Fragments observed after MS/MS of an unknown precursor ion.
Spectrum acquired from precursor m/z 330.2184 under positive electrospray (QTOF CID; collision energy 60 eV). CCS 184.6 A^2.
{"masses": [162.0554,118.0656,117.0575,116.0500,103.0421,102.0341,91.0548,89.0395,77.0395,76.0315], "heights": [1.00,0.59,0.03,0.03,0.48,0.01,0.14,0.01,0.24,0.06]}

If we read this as [M+H]+, the neutral should be 330.2184 - 1.0073 = 329.2111 Da.
At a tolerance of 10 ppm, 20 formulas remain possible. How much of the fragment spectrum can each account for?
C12H27N9S +0.3 ppm, 48%
C19H27N3O2 +2.4 ppm, 88%
C14H25F2N7 -8.6 ppm, 48%
C24H27N -9.8 ppm, 50%
C17H26F3N3 +9.8 ppm, 48%
Peak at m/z 162.0554: consistent with C9H8NO2+ from C19H27N3O2, impossible for C24H27N.
C19H27N3O2 is favoured by the fragmentation data (+2.4 ppm; RDBE 8).
So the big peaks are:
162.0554 C9H8NO2+, loss of C10H20N2
118.0656 C8H8N+, loss of C11H20N2O2
117.0575 C8H7N+, loss of C11H21N2O2
103.0421 C7H5N+, loss of C12H23N2O2
91.0548 C7H7+, loss of C12H21N3O2; benzyl/tropylium
77.0395 C6H5+, loss of C13H23N3O2; phenyl
76.0315 C6H4+, loss of C13H24N3O2
Everything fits CN1CCN(Cc2ccc3c(c2)oc(=O)n3C)C2(CCCCC2)C1, a C19H27N3O2 molecule.
